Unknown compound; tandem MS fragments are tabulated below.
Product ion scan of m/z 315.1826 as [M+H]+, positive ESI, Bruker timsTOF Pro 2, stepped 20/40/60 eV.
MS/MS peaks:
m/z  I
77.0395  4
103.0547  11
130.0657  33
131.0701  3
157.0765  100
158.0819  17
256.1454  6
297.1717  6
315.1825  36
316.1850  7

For [M+H]+ the neutral molecule weighs 315.1826 - 1.0073 = 314.1753.
27 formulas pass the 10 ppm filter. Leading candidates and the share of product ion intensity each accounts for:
C8H24FN8O2P +3.0 ppm, 80%
C17H22N4O2 +3.3 ppm, 84%
C10H19FN10O +8.2 ppm, 27%
C22H22N2 -9.5 ppm, 77%
Top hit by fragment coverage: C17H22N4O2 [+3.3 ppm, RDBE 9]
Sub-formulas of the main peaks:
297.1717 C17H21N4O+, loss of water (H2O)
256.1454 C15H18N3O+, loss of C2H5NO
157.0765 C10H9N2+, loss of C7H14N2O2
130.0657 C9H8N+, loss of C8H15N3O2
103.0547 C8H7+, loss of C9H16N4O2
77.0395 C6H5+, loss of C11H18N4O2; phenyl
Annotated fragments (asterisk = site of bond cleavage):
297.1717 *C1(CC(N)=O)CCCN(Cc2ccc(-n3ccnc3)cc2)C1
256.1454 *C1(O)CCCN(Cc2ccc(-n3ccnc3)cc2)C1
157.0765 *Cc1ccc(-n2ccnc2)cc1
77.0395 *c1ccc(*)cc1
In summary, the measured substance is NC(=O)CC1(O)CCCN(Cc2ccc(-n3ccnc3)cc2)C1, of composition C17H22N4O2.
